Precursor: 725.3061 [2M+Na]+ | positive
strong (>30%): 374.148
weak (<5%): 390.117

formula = C20H21N3O3
fragments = 374.148 C20H21N3NaO3+
instrument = Bruker timsTOF Pro 2
collision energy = 40 eV
ccs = 260.2
